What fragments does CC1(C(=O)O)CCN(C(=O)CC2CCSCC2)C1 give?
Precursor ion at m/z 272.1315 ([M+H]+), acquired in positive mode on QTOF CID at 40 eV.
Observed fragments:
strong (>30%): 84.0810 99.0266 115.0581
medium (5-30%): 81.0703 101.0226 112.0761 117.0536 128.0706 130.0866 143.0527
weak (<5%): 65.0387 79.0549
